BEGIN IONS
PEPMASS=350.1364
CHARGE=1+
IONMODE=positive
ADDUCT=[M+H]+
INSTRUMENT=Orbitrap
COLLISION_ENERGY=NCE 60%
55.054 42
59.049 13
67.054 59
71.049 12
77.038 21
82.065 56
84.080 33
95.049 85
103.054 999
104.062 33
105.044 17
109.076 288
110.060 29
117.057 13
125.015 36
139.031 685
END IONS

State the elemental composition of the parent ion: C16H21ClN5O2+. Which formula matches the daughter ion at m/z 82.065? C5H8N+. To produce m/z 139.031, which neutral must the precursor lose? C8H13N5O2. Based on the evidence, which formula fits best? C16H20ClN5O2. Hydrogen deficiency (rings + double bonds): 9. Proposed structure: COC(=O)C1CCN(c2nnnn2CCc2ccc(Cl)cc2)CC1.
